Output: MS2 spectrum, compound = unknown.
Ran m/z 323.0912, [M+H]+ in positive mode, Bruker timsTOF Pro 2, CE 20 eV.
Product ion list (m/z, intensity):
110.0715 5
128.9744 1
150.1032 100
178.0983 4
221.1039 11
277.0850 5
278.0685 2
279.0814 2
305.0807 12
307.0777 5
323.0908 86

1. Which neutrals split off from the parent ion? H2O (water) to 305.0807
2. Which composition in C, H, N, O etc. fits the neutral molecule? C14H15ClN4O3
3. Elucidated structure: Cn1ccc(N2CCCC(NC(=O)c3ccc(Cl)o3)C2=O)n1
